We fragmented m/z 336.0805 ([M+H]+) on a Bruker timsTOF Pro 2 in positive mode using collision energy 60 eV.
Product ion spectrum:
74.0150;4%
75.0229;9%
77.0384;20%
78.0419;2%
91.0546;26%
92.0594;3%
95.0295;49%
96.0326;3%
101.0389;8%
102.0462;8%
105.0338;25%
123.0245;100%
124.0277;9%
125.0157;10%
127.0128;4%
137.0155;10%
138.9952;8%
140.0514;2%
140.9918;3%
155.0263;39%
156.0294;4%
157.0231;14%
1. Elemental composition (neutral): C17H15ClFNO3
2. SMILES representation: COC(=O)CC(NC(=O)c1ccccc1F)c1ccccc1Cl
